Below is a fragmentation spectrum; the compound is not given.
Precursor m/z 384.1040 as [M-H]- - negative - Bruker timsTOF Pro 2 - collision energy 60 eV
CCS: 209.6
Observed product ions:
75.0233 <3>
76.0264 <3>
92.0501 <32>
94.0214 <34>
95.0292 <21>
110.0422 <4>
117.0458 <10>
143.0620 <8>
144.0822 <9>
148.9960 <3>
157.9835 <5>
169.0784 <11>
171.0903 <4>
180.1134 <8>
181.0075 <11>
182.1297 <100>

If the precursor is [M-H]-, then M = 384.1040 + 1.0073 = 385.1113 Da.
Of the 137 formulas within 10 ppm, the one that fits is C16H20FN3O5S (+1.3 ppm, RDBE 8).
Going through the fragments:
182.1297 C9H16N3O-, loss of C7H3FO4S
180.1134 C9H14N3O-, loss of C7H5FO4S
92.0501 C6H6N-, loss of C10H13FN2O5S
75.0233 C6H3-, loss of C10H16FN3O5S
Which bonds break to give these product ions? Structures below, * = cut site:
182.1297 *N1CCC2C(C1)NC(=O)N2C(C)C
180.1134 *N1CCC2C(C1)NC(=O)N2C(C)C
The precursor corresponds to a C16H20FN3O5S species with structure CC(C)N1C(=O)NC2CN(S(=O)(=O)c3ccc(C(=O)O)cc3F)CCC21.
